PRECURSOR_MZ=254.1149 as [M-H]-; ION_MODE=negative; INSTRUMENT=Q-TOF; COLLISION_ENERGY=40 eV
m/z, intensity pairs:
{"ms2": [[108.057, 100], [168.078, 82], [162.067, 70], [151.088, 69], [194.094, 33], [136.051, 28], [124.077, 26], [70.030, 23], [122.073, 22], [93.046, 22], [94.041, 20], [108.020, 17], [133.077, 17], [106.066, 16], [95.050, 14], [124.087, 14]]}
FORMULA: C11H17N3O4
SMILES: COCCC(=O)Nc1cnn(C(C)(C)C(=O)O)c1
